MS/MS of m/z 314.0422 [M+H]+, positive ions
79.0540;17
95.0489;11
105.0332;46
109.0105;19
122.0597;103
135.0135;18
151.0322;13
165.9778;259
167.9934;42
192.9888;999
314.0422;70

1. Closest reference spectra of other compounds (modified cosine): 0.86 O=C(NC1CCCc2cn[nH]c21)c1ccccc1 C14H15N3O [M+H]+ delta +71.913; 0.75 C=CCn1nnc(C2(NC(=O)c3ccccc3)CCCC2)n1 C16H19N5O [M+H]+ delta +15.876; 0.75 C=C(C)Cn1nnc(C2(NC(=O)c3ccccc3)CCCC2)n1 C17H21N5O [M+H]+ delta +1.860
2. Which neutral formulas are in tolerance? C11H14ClF2NO3S (-0.6 ppm), C11H8FN3O7 (+0.9 ppm), C15H11N3OS2 (+1.8 ppm), C10H6F3N7S (-2.6 ppm), C8H15ClF3NO4S (-4.2 ppm); 41 CHNOPSFCl formulas within 5 ppm
3. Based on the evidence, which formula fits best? C15H11N3OS2
4. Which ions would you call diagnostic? 105.0332 = benzoyl
5. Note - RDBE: 12
6. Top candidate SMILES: O=C(NC(=S)Nc1nc2ccccc2s1)c1ccccc1
7. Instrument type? Orbitrap ID-X
8. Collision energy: merged NCE 15/20/60
